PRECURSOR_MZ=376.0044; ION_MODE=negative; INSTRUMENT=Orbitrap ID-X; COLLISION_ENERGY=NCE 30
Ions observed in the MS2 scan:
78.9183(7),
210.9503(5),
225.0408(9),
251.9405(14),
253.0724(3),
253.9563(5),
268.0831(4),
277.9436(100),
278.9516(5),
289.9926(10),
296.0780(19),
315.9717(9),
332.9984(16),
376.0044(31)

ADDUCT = [M-H]-
NEUTRAL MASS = 377.0124
FORMULA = C14H12BrN5O3
FRAGMENTS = 332.9984 C13H10BrN4O2-, 296.0780 C14H10N5O3-, 225.0408 C11H5N4O2-
DIAGNOSTIC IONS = 78.9183 = bromide
RDBE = 11
NAME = 6-bromo-4-[3-(6-oxopiperidin-3-yl)-1,2,4-oxadiazol-5-yl]-2,3-dihydro-1H-1,3-benzodiazol-2-one
SMILES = c12cc(Br)cc(-c3nc(C4CCC(=O)NC4)no3)c1[nH]c(=O)[nH]2
